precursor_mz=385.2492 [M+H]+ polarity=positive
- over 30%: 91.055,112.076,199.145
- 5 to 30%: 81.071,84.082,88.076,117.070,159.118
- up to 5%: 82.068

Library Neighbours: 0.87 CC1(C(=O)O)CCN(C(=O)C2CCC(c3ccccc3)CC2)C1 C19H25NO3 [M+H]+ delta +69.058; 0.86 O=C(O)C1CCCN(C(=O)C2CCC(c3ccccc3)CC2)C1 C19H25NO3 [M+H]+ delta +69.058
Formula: C23H32N2O3
Precursor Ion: C23H33N2O3+
Fragments: 199.145 C10H19N2O2+, 159.118 C12H15+, 112.076 C6H10NO+, 91.055 C7H7+, 81.071 C6H9+
Smiles: C1CC(C(=O)N2CCOCC2)CCN1C(=O)C1CCC(c2ccccc2)CC1
Instrument: Bruker timsTOF Pro 2
Collision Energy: 40 eV
Ccs: 204.9
